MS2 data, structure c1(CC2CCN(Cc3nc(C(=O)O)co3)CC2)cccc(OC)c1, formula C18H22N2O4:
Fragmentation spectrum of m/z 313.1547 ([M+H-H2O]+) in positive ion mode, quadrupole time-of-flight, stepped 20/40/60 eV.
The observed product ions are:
[
296.126 : 100
84.081 : 71
213.053 : 46
313.153 : 43
144.057 : 33
195.042 : 30
165.052 : 28
116.062 : 11
185.058 : 11
115.055 : 9
127.055 : 8
223.048 : 7
159.042 : 6
175.036 : 4
183.042 : 3
]
